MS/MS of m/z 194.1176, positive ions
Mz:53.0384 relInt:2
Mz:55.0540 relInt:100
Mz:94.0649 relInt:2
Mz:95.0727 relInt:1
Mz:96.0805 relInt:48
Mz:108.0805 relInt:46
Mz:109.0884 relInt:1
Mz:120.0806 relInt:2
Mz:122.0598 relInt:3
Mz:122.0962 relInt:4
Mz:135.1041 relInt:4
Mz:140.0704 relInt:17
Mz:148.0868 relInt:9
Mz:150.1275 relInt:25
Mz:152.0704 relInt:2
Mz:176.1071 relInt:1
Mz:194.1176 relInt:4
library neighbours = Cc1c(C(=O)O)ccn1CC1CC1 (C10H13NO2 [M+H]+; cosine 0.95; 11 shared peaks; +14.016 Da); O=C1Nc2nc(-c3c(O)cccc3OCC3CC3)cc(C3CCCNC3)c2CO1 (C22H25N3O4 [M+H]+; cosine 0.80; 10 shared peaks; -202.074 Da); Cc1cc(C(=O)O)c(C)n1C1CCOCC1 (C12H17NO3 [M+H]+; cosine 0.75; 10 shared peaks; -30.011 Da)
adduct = [M+H]+
candidate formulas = C11H15NO2 (+0.2 ppm), C6H16ClN5 (+4.7 ppm)
formula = C11H15NO2
neutral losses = CO2 (carbon dioxide) to 150.1275
groups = carboxylic acid
smiles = Cc1cc(C(=O)O)c(C)n1CC1CC1
instrument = Orbitrap ID-X
collision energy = 30% (normalized)
